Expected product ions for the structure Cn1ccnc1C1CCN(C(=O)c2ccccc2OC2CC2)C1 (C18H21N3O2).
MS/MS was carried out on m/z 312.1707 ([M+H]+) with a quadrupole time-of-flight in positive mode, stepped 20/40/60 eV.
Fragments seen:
# LARGE (30-100%)
312.171 [C18H22N3O2+]; 192.150; 161.061 [C10H9O2+]; 133.041 [C7H5N2O+]; 115.055 [C9H7+]
# MEDIUM (5-30%)
117.071 [C9H9+]; 105.071 [C8H9+]; 77.040 [C6H5+]
CCS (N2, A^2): 170.9
